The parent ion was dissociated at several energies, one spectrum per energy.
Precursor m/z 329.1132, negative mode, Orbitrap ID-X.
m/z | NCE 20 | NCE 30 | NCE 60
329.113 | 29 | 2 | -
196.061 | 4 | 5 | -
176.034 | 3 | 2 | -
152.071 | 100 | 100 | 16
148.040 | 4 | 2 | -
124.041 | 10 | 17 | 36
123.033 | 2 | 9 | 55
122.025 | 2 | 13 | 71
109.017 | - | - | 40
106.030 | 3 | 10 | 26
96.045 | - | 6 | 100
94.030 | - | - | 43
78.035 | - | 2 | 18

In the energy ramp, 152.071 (C8H10NO2-) starts as the base peak and 96.045 (C5H6NO-) ends as it.
Q: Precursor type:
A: [M-H]-
Q: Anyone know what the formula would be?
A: C17H18N2O5
Q: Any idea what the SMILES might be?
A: CCOc1cn(C)c(C(=O)NCc2ccc3c(c2)OCO3)cc1=O
